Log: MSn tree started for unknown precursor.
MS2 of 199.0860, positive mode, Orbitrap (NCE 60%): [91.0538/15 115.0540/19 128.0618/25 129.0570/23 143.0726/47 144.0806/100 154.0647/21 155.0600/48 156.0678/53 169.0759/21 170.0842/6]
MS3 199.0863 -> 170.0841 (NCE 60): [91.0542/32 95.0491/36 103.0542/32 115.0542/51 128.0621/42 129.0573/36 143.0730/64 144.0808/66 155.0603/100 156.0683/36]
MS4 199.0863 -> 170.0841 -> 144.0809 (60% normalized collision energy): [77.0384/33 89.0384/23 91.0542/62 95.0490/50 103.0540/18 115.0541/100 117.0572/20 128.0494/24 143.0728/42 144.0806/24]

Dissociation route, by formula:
C12H11N2O+ -(CHO)-> C11H10N2+ -(CN)-> C10H10N+
1. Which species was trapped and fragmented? [M+H-H2O]+
2. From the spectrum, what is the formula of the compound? C12H12N2O2
3. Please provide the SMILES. Cn1nc(C2CC2C(=O)O)c2ccccc21
